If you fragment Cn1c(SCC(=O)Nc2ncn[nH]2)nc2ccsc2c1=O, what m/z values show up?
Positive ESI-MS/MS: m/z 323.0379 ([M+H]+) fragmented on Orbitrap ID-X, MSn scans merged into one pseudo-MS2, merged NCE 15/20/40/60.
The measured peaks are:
> 30 %: 138.0007 238.9944 [C9H7N2O2S2+]. 5–30 %: 68.9793 82.9950 110.0058 153.9957 156.0113. ≤ 5 %: 210.9996 [C8H7N2OS2+].
